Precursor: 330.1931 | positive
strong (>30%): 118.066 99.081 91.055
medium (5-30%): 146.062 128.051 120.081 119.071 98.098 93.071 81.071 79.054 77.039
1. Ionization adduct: [M+H]+
2. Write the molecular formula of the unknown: C17H23N5O2
3. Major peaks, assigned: 118.066 C8H8N+, 99.081 C6H11O+, 91.055 C7H7+
4. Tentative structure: CC(NC(=O)NCc1ccc(Cn2cncn2)cc1)C1CCCO1
5. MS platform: Bruker timsTOF Pro 2
6. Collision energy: 60 eV
7. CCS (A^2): 172.9
